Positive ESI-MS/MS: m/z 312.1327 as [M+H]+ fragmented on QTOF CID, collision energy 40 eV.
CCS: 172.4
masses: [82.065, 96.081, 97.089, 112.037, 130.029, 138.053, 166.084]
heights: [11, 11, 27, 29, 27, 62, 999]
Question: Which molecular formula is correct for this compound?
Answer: C15H16F3N3O
Question: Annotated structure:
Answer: CN1CC(NC(=O)c2cccc(C#N)c2)CCC1C(F)(F)F
